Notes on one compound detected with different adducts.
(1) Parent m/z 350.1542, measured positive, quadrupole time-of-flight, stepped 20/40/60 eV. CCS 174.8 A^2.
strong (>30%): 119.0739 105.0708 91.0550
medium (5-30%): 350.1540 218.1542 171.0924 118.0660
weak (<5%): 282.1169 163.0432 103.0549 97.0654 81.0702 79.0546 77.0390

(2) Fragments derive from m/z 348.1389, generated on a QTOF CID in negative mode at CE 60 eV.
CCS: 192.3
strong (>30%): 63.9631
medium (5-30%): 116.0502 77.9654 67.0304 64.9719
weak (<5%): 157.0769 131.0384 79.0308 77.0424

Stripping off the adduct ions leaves 349.1469 from 350.1542 as [M+H]+; 349.1462 from 348.1389 as [M-H]-.
Formula	C17H23N3O3S
Fragments	from the [M+H]+ precursor, 171.0924 C11H11N2+; 119.0739 C8H9N+; 118.0660 C8H8N+; 105.0708 C8H9+; 91.0550 C7H7+
Smiles	O=S(=O)(CC1CCOCC1)NCc1ccc(Cn2cccn2)cc1
Name	1-(oxan-4-yl)-N-({4-[(1H-pyrazol-1-yl)methyl]phenyl}methyl)methanesulfonamide
